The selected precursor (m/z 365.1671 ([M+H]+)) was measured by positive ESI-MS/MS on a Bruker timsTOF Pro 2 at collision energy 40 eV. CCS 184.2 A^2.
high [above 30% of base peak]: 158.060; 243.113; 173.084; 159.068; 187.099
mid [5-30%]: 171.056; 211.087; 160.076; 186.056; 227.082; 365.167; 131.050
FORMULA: C22H21FN2O2
SMILES: Cn1c(C(=O)N(C2CC2)C(C)c2ccccc2F)cc2ccccc2c1=O
NAME: N-cyclopropyl-N-[1-(2-fluorophenyl)ethyl]-2-methyl-1-oxo-1,2-dihydroisoquinoline-3-carboxamide
